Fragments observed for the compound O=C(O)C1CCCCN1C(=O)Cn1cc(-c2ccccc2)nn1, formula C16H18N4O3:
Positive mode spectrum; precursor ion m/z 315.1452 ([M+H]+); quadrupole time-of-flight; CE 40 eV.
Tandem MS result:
|Ion m/z|Relative|
|:-:|:-:|
|82.065|274|
|84.044|46|
|84.081|1000|
|91.054|328|
|97.089|52|
|103.055|40|
|104.050|30|
|112.076|856|
|114.092|284|
|116.049|35|
|117.057|38|
|118.065|74|
|126.091|93|
|128.071|148|
|130.066|73|
|142.087|273|
|146.072|553|
|158.071|47|
|170.081|62|
|204.077|115|
